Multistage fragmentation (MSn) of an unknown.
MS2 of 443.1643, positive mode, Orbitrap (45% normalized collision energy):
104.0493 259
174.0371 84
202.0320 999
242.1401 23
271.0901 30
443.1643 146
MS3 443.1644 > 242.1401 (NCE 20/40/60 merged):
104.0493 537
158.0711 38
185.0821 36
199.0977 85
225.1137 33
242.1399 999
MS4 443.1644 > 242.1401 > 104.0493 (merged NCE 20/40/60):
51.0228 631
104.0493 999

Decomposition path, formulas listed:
C24H23N6OS+ -(C11H7NOS)-> C13H16N5+
1. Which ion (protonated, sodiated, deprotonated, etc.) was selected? [M+H]+
2. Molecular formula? C24H22N6OS
3. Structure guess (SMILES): C1CN(c2ccc(-c3ccncc3)nn2)CCN1C(=O)c1sc(-c2ccccc2)nc1C
